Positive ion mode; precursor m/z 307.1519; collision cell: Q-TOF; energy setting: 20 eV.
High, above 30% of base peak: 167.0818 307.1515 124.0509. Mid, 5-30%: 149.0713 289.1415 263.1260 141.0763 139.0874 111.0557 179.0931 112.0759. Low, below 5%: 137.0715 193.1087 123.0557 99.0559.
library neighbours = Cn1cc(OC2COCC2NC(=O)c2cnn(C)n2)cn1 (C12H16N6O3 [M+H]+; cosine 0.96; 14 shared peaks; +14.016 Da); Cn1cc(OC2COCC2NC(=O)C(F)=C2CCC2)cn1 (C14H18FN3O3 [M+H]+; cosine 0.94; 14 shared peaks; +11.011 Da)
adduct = [M+H]+
formula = C13H18N6O3
precursor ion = C13H19N6O3+
smiles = C1(NC(=O)c2cnn(CC)n2)COCC1Oc1cnn(C)c1
name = 2-ethyl-N-[(3S,4S)-4-[(1-methyl-1H-pyrazol-4-yl)oxy]oxolan-3-yl]-2H-1,2,3-triazole-4-carboxamide
